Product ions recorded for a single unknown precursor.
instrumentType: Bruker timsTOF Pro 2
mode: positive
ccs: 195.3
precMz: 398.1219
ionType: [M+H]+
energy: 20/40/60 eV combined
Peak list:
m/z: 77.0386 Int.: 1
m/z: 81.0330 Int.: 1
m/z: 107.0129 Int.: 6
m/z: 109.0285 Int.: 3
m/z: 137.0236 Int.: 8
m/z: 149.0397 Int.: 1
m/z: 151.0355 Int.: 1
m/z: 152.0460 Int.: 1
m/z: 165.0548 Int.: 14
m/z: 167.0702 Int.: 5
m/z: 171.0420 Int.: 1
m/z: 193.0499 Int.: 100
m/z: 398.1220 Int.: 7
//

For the [M+H]+ case the neutral comes to 398.1219 - 1.0073 = 397.1146 Da.
158 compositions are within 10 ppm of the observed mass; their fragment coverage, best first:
C14H16FN7O6 0.0 ppm, 100%
C16H19F4NO6 -0.6 ppm, 100%
C19H18F3NO5 +2.3 ppm, 100%
While C19H18F3NO5 and C14H16FN7O6 explain an equal share of the peaks, the assignment goes to C19H18F3NO5 (+2.3 ppm, RDBE 10).
Product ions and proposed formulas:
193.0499 C10H9O4+, loss of C9H10F3NO
167.0702 C9H11O3+, loss of C10H8F3NO2
165.0548 C9H9O3+, loss of C10H10F3NO2
137.0236 C7H5O3+, loss of C12H14F3NO2
107.0129 C6H3O2+, loss of C13H16F3NO3
Substructures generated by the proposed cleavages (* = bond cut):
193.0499 *C(=O)c1cc(OC)c2c(c1)OCCO2
167.0702 *c1cc(OC)c2c(c1)OCCO2
165.0548 *c1cc(OC)c2c(c1)OCCO2
Confirmed: C(=O)(NC(CO)c1ccc(C(F)(F)F)cc1)c1cc(OC)c2c(c1)OCCO2 (C19H18F3NO5).
